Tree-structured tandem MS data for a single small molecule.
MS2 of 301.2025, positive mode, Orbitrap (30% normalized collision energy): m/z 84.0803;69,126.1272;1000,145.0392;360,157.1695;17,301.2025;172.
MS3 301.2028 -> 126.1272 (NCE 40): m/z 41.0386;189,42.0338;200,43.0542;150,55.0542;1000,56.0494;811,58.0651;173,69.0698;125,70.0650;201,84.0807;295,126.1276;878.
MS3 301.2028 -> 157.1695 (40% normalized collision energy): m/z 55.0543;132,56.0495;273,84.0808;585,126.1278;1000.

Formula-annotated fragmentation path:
C17H25N4O+ -(C9H9N3O)-> C8H16N+
C17H25N4O+ -(C8H4N2O)-> C9H21N2+
ADDUCT: [M+H]+
FORMULA: C17H24N4O
SMILES: CC(C)N1CCC(N(C)C(=O)c2cnc3[nH]ccc3c2)CC1
